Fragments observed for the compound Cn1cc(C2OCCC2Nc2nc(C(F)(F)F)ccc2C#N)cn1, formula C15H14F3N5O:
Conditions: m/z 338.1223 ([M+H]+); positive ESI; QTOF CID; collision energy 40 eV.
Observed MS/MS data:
[95.0609] 20
[180.0376] 37
[200.0437] 100
[208.0322] 14
[226.0595] 20
[228.0386] 24
[238.0593] 27
[256.0698] 11
